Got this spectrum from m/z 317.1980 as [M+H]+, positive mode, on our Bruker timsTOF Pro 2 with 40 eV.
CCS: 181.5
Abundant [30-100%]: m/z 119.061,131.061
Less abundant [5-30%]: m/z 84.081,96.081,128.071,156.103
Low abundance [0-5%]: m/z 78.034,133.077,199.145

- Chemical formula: C17H24N4O2
- Putative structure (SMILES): CCOC(=O)N(C)C1CCN(Cc2cnc3ccccn23)CC1
